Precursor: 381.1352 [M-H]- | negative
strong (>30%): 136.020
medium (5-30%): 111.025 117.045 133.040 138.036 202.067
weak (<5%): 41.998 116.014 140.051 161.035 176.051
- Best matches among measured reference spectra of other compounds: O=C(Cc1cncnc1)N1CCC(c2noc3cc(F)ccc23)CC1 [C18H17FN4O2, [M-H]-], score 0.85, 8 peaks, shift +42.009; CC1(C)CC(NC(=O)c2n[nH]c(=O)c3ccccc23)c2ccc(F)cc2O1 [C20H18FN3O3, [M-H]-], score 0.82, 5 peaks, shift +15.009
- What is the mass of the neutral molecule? 382.1441
- Formula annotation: C20H19FN4O3
- Any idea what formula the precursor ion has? C20H18FN4O3-
- Structural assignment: O=C(NCC(=O)N1CCC(c2noc3cc(F)ccc23)CC1)c1cccnc1
- Instrument: Orbitrap ID-X
- Which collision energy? NCE 60%
